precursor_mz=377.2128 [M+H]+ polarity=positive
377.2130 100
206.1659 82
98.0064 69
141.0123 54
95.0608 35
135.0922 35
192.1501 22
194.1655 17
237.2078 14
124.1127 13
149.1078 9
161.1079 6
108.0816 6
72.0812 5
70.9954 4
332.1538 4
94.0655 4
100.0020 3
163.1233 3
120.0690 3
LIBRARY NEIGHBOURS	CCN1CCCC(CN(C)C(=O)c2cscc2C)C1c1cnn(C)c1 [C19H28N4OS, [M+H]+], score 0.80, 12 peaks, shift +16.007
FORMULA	C18H28N6OS
SMILES	CCN1CCCC(CN(C)C(=O)NCc2cscn2)C1c1cnn(C)c1
INSTRUMENT	Bruker timsTOF Pro 2
COLLISION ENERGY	stepped 20/40/60 eV
CCS	187.1
